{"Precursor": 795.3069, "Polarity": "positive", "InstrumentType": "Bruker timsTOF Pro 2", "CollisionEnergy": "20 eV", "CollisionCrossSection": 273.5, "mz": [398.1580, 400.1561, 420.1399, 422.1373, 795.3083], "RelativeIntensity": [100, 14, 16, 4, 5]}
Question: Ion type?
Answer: [2M+H]+
Question: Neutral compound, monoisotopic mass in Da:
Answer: 397.1494
Question: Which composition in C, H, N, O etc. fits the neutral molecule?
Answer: C18H27N3O3S2
Question: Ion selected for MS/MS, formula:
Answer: C36H55N6O6S4+
